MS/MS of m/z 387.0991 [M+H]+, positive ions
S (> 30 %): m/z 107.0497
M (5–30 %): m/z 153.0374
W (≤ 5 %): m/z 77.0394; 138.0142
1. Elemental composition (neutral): C17H17F3N2O3S
2. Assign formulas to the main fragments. 153.0374 C8H9OS+
3. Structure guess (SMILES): CN(Cc1ccc(S(C)=O)cc1)C(=O)c1cccc(OCC(F)(F)F)n1
4. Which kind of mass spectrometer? Bruker timsTOF Pro 2
5. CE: 40 eV
6. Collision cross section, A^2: 182.4
